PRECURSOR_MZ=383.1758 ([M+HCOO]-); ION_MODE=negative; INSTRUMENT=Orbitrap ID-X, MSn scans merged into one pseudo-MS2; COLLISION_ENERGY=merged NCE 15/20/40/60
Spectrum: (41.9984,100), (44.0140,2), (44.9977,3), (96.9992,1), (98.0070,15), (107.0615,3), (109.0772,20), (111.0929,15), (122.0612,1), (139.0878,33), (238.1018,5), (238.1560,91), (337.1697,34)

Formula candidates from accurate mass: C16H26N4O2S (-0.1 ppm), C17H32Cl2O2 (-1.0 ppm), C11H27ClN8S (+2.4 ppm), C13H27FN4O3S (-3.5 ppm), C9H23FN10OS (+4.4 ppm); 18 CHNOPSFCl formulas within 5 ppm
Give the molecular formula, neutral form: C16H26N4O2S
Q: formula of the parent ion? C17H27N4O4S-
Which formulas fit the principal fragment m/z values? 337.1697 C16H25N4O2S-; 238.1560 C12H20N3O2-; 238.1018 C11H16N3OS-; 139.0878 C7H11N2O-; 111.0929 C6H11N2-; 109.0772 C6H9N2-; 98.0070 C4H4NS-; 41.9984 CNO-
Structural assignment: CC(C)(C)NC(=O)N1CCC(CNC(=O)Nc2cccs2)CC1
